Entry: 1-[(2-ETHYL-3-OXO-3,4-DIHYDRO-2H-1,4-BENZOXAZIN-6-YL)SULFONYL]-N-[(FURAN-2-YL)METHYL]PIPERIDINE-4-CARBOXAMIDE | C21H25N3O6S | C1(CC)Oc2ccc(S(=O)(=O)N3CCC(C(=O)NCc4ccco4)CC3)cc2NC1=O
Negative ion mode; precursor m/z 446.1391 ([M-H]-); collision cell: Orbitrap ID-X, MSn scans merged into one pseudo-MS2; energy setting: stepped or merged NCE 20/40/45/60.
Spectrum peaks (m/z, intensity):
5-30%:
107.0377 [C6H5NO-],108.0456 [C6H6NO-],118.0299 [C7H4NO-],124.0405 [C6H6NO2-],148.0768 [C9H10NO-],159.0325,175.0636 [C10H9NO2-],185.0025 [C6H5N2O3S-],446.1391 [C21H24N3O6S-]
above 30% of base peak:
94.0298 [C5H4NO-],106.0299 [C6H4NO-],121.0408,174.0560 [C10H8NO2-],176.0716 [C10H10NO2-],240.0333 [C10H10NO4S-],255.0443 [C10H11N2O4S-]
